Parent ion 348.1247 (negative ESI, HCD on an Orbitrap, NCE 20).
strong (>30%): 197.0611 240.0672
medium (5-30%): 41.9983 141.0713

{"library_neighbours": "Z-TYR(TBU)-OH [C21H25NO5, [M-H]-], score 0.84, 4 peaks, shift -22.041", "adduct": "[M-H]-", "candidate_formulas": "C21H19NO4 (+1.6 ppm), C19H21F2NOS (+2.2 ppm), C11H25F2N3O3S2 (+4.1 ppm); 32 CHNOPSFCl formulas within 5 ppm", "formula": "C21H19NO4", "fragments": "240.0672 C14H10NO3-, 197.0611 C13H9O2-, 41.9983 CNO-", "smiles": "O=C(NC(Cc1ccc2ccccc2c1)C(=O)O)OCc1ccccc1"}
